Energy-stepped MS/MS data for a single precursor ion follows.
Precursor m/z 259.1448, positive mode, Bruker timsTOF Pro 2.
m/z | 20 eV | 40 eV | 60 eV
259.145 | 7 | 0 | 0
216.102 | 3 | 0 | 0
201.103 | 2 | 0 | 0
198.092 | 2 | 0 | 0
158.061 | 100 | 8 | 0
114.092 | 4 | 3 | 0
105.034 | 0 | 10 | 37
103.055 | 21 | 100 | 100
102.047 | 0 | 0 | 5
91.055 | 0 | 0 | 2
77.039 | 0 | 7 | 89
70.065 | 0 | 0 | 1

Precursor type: [M+H]+. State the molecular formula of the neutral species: C15H18N2O2. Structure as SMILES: OCCN(Cc1ncc(-c2ccccc2)o1)C1CC1.
